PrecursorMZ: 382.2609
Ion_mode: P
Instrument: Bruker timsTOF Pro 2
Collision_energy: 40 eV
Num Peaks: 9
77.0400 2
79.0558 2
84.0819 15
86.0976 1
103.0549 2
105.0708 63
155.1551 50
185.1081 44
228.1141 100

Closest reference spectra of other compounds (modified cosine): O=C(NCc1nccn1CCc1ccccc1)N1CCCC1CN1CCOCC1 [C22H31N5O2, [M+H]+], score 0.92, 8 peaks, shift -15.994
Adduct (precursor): [M+H]+
Formulas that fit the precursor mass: C19H32FN5O2 (-1.0 ppm), C22H31N5O (+2.0 ppm), C14H35N7O3S (+3.7 ppm), C17H37FN3O3P (-5.3 ppm), C16H36FN5O2S (-9.8 ppm); 24 CHNOPSFCl formulas within 10 ppm
Which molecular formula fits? C22H31N5O
Structure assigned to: N-{[1-(2-phenylethyl)-1H-imidazol-2-yl]methyl}-3-[(pyrrolidin-1-yl)methyl]pyrrolidine-1-carboxamide
Structure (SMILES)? O=C(NCc1nccn1CCc1ccccc1)N1CCC(CN2CCCC2)C1
